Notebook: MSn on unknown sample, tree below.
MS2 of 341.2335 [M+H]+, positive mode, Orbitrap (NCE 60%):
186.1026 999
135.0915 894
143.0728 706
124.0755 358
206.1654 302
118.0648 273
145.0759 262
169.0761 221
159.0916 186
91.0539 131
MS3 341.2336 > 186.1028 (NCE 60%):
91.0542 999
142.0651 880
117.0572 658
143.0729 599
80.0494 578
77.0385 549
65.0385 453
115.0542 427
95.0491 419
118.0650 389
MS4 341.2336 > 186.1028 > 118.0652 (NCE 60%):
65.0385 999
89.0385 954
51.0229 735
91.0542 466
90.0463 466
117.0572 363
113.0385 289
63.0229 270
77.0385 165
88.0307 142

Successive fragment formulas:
C20H29N4O+ -(C9H17NO)-> C11H12N3+ -(C3H4N2)-> C8H8N+
Elemental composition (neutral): C20H28N4O. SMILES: Cc1cc(C)nn1-c1ccc(CNC2CCCC23CCOCC3)cn1.
